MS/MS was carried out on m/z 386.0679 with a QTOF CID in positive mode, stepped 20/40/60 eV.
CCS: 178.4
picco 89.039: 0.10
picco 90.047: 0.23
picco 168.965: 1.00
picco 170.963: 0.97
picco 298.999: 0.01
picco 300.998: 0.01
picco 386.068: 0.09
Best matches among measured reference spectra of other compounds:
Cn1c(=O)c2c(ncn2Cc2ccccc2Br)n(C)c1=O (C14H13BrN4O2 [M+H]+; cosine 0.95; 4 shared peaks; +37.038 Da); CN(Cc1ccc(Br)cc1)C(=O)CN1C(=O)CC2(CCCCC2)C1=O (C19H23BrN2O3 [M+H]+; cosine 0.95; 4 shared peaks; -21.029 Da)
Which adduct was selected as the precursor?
[M+H]+
Proposed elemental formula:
C16H18BrF2N3O
Assign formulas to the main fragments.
168.965 C7H6Br+; 89.039 C7H5+
Detected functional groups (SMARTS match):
amide, benzene ring, pyrazole, aryl bromide
Canonical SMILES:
CCCN(Cc1ccccc1Br)C(=O)Cn1ccc(C(F)F)n1
Identify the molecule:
N-[(2-bromophenyl)methyl]-2-[3-(difluoromethyl)-1H-pyrazol-1-yl]-N-propylacetamide
